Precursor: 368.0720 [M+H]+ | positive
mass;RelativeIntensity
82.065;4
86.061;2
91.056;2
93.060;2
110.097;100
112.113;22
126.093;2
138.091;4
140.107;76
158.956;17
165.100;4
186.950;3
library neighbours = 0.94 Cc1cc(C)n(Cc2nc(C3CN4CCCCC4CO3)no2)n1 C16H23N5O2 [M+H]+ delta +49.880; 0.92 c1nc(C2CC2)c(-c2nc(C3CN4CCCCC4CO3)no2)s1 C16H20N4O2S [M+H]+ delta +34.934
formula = C14H18BrN5O2
groups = tertiary amine; piperidine; morpholine; pyrazole; aryl bromide
name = 5-[(4-bromo-1H-pyrazol-1-yl)methyl]-3-[(3R)-octahydropyrido[2,1-c][1,4]oxazin-3-yl]-1,2,4-oxadiazole
smiles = C1OC(c2noc(Cn3cc(Br)cn3)n2)CN2CCCCC12
instrument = Bruker timsTOF Pro 2
collision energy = 40 eV
ccs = 185.9
